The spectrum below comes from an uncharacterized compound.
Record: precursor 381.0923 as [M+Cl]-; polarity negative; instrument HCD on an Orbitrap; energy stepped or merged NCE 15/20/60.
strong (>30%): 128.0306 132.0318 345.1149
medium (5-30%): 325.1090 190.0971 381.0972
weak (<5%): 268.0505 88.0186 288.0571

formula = C17H16F2N4O2
smiles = CN(C)Cc1noc2ccc(NC(=O)Nc3c(F)cccc3F)cc12
